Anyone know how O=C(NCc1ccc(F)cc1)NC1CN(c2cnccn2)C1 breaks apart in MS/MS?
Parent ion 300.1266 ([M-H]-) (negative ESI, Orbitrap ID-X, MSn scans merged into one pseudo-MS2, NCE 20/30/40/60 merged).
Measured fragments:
41.0143	3
41.9981	100
67.0301	4
94.0409	46
108.0564	7
120.0562	4
134.0598	4
149.0515	5
149.0825	49
167.0617	85
300.1255	61
